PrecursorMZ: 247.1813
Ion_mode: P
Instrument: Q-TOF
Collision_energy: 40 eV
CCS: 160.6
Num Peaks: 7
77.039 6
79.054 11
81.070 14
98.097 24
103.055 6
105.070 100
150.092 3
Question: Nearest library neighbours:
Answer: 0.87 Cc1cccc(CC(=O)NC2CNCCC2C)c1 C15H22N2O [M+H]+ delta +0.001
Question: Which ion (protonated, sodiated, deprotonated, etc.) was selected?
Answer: [M+H]+
Question: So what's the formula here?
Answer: C15H22N2O
Question: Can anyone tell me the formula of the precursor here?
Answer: C15H23N2O+
Question: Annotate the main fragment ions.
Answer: 150.092 C9H12NO+; 105.070 C8H9+; 103.055 C8H7+; 98.097 C6H12N+; 81.070 C6H9+; 79.054 C6H7+; 77.039 C6H5+
Question: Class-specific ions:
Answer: 77.039 = phenyl
Question: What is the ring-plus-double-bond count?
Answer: 6
Question: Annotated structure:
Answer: CC(C(=O)NC1CCCCC1N)c1ccccc1
